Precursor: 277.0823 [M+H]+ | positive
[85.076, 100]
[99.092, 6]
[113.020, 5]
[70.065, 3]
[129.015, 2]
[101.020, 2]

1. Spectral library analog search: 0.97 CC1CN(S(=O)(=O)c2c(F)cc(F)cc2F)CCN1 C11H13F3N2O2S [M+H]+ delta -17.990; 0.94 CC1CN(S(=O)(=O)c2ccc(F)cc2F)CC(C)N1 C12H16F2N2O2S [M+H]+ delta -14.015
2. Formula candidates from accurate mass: C11H14F2N2O2S (+2.2 ppm), C16H17ClS (+3.9 ppm), C11H17O6P (-4.5 ppm), C6H15ClF2N6S (+5.3 ppm), C14H13FN2OS (+6.4 ppm); 38 CHNOPSFCl formulas within 10 ppm
3. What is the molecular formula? C11H14F2N2O2S
4. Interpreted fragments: 113.020 C6H3F2+, 99.092 C5H11N2+, 85.076 C4H9N2+, 70.065 C4H8N+
5. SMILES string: C1CN(S(=O)(=O)c2ccc(F)cc2F)CC(C)N1
6. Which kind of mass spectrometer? Bruker timsTOF Pro 2
7. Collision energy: 60 eV
8. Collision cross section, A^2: 157.3
